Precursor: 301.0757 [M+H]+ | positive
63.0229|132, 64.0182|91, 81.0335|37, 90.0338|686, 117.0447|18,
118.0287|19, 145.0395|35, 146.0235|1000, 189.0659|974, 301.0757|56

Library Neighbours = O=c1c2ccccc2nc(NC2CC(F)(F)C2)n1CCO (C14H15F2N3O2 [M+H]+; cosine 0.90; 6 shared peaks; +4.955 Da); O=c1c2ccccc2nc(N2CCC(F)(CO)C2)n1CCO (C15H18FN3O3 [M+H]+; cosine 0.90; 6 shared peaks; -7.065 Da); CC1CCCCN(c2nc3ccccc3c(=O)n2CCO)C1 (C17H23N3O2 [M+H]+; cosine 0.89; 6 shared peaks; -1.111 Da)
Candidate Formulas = C14H9F5N2 (-0.6 ppm), C14H12N4O2S (+1.1 ppm), C10H17FO7S (+1.7 ppm), C9H15F3N4S2 (-2.0 ppm), C12H14FN2O4P (+3.0 ppm); 25 CHNOPSFCl formulas within 5 ppm
Formula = C14H12N4O2S
Precursor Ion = C14H13N4O2S+
Smiles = O=c1[nH]c2ccccc2c(=O)n1CCSc1ncccn1
Instrument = Orbitrap ID-X, MSn scans merged into one pseudo-MS2
Collision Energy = NCE 15/20/40/60 merged
